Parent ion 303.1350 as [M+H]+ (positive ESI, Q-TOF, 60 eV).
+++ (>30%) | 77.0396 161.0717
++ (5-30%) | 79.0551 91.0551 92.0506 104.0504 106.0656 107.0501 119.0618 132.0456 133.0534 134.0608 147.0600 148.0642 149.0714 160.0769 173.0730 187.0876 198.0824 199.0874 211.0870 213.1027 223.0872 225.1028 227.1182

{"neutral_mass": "302.1267", "precursor_ion": "C16H19N2O4+", "fragments": "161.0717 C9H9N2O+; 148.0642 C8H8N2O+; 107.0501 C7H7O+; 79.0551 C6H7+; 77.0396 C6H5+", "diagnostic_ions": "77.0396 = phenyl", "formula": "C16H18N2O4", "rdbe": "9", "groups": "carboxylic acid, benzene ring, pyrrolidine", "smiles": "Cc1ccc2oc(N3CC4COCCC4(C(=O)O)C3)nc2c1"}
